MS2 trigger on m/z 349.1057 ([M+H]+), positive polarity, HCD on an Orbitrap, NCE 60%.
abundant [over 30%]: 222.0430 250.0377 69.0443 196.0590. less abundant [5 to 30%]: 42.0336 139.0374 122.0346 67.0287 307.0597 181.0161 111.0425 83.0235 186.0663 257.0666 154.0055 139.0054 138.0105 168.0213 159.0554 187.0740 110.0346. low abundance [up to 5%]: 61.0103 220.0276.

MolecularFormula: C16H17ClN4O3
Proposed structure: CC(C)n1c(Oc2ccccc2Cl)nc2c1c(=O)n(C)c(=O)n2C
State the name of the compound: 8-(2-chlorophenoxy)-7-isopropyl-1,3-dimethyl-3,7-dihydro-1H-purine-2,6-dione
